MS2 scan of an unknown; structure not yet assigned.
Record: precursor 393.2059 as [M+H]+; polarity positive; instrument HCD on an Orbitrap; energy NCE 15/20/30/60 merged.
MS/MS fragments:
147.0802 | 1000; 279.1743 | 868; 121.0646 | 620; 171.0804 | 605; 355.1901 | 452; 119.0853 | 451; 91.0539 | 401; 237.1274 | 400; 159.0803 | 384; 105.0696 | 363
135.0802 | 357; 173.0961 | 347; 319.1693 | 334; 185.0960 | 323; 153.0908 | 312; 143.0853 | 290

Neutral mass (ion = [M+H]+): 393.2059 - 1.0073 = 392.1986 Da.
39 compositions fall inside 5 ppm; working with C22H29FO5 (-3.3 ppm; RDBE 8).
Peak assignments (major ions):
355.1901 C22H27O4+, loss of FH3O
279.1743 C20H23O+, loss of C2H7FO4
171.0804 C12H11O+, loss of C10H19FO4
147.0802 C10H11O+, loss of C12H19FO4
121.0646 C8H9O+, loss of C14H21FO4
119.0853 C9H11+, loss of C13H19FO5
91.0539 C7H7+, loss of C15H23FO5
Substructure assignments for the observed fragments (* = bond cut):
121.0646 *CC1=CC(=O)C=CC1(*)C
Molecule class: Lipids and lipid-like molecules > Steroids and steroid derivatives > Hydroxysteroids
Annotation: FC12C(O)CC3(C)C(CC(C)C3(O)C(=O)CO)C1CCC1=CC(=O)C=CC12C, C22H29FO5
Note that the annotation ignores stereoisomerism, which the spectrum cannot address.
